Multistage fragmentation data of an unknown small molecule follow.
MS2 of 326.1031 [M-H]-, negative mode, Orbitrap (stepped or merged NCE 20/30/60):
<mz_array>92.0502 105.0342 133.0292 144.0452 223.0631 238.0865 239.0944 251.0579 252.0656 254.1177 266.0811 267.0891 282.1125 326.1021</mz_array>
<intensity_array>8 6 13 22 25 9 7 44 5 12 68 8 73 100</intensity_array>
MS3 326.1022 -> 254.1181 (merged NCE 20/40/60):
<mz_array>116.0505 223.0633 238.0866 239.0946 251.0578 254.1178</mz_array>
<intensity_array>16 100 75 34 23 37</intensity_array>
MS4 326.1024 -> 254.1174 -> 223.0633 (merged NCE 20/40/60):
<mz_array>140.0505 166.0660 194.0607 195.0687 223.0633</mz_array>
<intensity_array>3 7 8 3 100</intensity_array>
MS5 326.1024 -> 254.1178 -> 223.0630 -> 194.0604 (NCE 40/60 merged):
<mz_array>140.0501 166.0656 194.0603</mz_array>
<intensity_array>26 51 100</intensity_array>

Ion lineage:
C18H16NO5- -(C2O3)-> C16H16NO2- -(C2H7)-> C14H9NO2- -(CHO)-> C13H8NO-
1. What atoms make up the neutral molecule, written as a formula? C18H17NO5
2. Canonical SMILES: COc1ccc(C=CC(=O)Nc2ccccc2C(=O)O)cc1OC
3. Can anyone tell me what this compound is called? tranilast
